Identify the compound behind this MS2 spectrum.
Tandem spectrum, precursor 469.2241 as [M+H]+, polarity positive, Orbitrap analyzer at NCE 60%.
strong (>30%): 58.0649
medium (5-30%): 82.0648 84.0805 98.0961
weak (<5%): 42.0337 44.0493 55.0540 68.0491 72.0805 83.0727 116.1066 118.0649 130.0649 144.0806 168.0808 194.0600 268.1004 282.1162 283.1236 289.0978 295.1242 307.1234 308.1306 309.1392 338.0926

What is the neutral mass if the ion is [M+H]+? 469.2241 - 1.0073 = 468.2168 Da.
Mass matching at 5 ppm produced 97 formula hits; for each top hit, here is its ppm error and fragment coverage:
C21H28N10OS 0.0 ppm, 98%
C19H30FN8O3P +1.2 ppm, 97%
C28H28N4O3 +1.5 ppm, 100%
Tied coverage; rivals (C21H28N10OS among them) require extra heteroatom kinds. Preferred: C28H28N4O3, +1.5 ppm, RDBE 17.
Product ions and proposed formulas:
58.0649 C3H8N+, loss of C25H21N3O3; dimethyliminium
42.0337 C2H4N+, loss of C26H25N3O3
Annotated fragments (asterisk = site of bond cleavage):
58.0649 *CN(C)C
Structure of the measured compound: Ruboxistaurin, C28H28N4O3, CN(C)CC1CCn2cc(c3ccccc32)C2=C(C(=O)NC2=O)c2cn(c3ccccc23)CCO1.
What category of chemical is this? Macrolactams
